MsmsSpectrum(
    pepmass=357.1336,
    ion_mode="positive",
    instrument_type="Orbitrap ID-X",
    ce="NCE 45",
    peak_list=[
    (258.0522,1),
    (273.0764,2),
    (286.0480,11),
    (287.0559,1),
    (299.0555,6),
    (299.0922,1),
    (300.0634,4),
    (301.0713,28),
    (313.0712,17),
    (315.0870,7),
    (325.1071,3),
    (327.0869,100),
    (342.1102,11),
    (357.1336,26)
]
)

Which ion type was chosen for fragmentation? [M+H]+. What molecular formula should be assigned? C20H20O6. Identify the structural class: Benzenoids > Phenalenes > Phenalenones. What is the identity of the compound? (+/-)-Deoxyherqueinone. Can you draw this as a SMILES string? c12c(O)c3c4c(c(O)cc(C)c4c1OC(C)C2(C)C)C(=O)C(OC)=C3O.
